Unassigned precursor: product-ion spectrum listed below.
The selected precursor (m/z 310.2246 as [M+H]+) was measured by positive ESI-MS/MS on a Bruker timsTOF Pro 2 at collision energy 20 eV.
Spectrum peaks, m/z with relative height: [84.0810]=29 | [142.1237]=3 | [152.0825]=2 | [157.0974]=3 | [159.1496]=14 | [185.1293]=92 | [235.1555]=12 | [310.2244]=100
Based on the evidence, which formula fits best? C15H27N5O2. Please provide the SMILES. CC1C(N(C)CCO)CCN1C(=O)NCCc1cnn(C)c1.
